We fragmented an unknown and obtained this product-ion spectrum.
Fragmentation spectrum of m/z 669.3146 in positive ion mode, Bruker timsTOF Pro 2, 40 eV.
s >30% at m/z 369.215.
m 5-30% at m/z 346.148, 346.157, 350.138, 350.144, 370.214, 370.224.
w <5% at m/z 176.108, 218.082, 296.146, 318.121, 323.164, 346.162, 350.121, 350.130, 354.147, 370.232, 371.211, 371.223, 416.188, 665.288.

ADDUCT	[2M+Na]+
FORMULA	C19H21N3O2
SMILES	CNC(=O)c1cccc(NC(=O)CN2c3ccccc3CC2C)c1
